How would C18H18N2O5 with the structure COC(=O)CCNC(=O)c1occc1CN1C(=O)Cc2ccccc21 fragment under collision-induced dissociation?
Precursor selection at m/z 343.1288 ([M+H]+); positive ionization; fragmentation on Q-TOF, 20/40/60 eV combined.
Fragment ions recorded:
moz = np.array([91.0547,109.0290,118.0657,136.0401,146.0607,184.0767,194.0606,210.0767,212.0712,214.0871,240.0663,257.0929,269.0926,311.1028,343.1298])
h = np.array([13,50,27,72,24,14,13,77,100,37,99,24,20,87,72])
Ion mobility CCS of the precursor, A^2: 179.1
